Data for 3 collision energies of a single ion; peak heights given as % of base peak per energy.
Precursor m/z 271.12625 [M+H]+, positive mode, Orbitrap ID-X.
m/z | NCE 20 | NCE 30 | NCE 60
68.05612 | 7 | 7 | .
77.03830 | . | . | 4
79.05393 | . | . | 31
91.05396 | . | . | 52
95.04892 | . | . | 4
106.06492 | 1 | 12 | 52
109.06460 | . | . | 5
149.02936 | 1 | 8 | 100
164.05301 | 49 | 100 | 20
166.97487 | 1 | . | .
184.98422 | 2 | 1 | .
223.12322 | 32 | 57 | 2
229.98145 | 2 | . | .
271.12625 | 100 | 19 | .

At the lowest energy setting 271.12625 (C16H19N2S+) is the base peak; at the highest, 149.02936 (C8H7NS+) is.
Key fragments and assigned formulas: 223.12322 C15H15N2+, 164.05301 C9H10NS+, 149.02936 C8H7NS+, 106.06492 C7H8N+, 91.05396 C7H7+, 79.05393 C6H7+. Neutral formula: C16H18N2S. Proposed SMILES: CSC(=Nc1ccc(C)cc1)Nc1ccc(C)cc1.
